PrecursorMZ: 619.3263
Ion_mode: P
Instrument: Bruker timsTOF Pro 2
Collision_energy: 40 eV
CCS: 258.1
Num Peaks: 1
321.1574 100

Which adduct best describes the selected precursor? [2M+Na]+. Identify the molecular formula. C18H22N2O2.
